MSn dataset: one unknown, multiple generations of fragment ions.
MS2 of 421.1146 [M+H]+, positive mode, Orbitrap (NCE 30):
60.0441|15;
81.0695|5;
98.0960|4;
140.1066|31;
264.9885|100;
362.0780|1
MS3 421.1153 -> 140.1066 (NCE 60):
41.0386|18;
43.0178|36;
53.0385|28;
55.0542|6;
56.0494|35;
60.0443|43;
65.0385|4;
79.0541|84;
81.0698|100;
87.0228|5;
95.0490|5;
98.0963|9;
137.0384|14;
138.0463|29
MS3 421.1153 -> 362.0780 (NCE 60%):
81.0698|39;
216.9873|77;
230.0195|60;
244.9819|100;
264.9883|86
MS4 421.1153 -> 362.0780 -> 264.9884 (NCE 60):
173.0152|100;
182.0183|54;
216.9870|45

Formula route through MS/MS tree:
C21H23ClFN2O2S+ -(C13H9ClFNOS)-> C8H14NO+
C21H23ClFN2O2S+ -(C2H5NO)-> C19H18ClFNOS+ -(C6H11N)-> C13H7ClFOS+
1. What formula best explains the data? C21H22ClFN2O2S
2. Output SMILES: CC(=O)NC1CCC(NC(=O)c2c(F)cccc2Sc2ccc(Cl)cc2)CC1
